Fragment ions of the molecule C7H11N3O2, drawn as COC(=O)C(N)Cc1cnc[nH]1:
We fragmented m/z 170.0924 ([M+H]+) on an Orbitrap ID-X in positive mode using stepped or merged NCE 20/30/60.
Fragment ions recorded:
170.0925 0.31 [C7H12N3O2+] | 110.0709 1.00 [C5H8N3+] | 93.0443 0.15 [C5H5N2+] | 83.0599 0.23 [C4H7N2+] | 82.0521 0.02 [C4H6N2+] | 81.0443 0.03 [C4H5N2+] | 56.0492 0.07 [C3H6N+]
